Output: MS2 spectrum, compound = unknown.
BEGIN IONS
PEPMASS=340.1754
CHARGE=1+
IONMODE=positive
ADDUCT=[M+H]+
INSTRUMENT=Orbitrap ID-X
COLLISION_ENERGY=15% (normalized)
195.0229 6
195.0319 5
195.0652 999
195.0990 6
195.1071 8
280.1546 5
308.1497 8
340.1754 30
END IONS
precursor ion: C17H26NO6+
formula: C17H25NO6
smiles: COC(=O)C(CC(C)C)NC(=O)c1cc(OC)c(OC)c(OC)c1
